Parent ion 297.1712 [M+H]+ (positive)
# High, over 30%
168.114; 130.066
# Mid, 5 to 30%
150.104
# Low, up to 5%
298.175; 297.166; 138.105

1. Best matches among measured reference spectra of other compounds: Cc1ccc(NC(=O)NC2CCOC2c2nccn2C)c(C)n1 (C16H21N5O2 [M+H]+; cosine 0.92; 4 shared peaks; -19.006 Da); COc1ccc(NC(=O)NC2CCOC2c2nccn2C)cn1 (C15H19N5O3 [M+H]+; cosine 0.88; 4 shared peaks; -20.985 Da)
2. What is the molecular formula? C17H20N4O
3. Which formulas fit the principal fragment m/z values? 168.114 C8H14N3O+, 150.104 C8H12N3+, 130.066 C9H8N+
4. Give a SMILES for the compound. Cn1ccnc1C1OCCC1NCc1cccc2cc[nH]c12
5. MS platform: Bruker timsTOF Pro 2
6. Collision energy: 20 eV
7. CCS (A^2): 162.9
